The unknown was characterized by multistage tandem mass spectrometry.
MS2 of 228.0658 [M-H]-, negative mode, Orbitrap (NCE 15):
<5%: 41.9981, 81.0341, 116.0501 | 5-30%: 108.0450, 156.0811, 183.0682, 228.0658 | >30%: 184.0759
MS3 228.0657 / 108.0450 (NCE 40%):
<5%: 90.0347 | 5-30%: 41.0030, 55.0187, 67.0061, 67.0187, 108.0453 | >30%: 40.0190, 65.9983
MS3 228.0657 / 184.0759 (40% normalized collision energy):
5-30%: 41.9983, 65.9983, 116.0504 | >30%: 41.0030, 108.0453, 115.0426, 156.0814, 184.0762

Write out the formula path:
C13H10NO3-, minus C7H4O2 gives C6H6NO-
C13H10NO3-, minus CO2 gives C12H10NO-
FORMULA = C13H11NO3
SMILES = c1ccccc1-c1noc(C2CC2)c1C(=O)O
